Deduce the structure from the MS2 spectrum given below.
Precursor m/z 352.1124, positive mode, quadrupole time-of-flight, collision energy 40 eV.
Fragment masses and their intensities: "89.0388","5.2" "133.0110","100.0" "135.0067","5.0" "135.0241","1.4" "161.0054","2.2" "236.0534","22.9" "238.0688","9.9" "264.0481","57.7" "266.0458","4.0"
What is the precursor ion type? [M+H]+. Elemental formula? C19H17N3O2S. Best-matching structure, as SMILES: CN(CC(N)=O)C(=O)c1sc(-c2ccccc2)nc1-c1ccccc1.
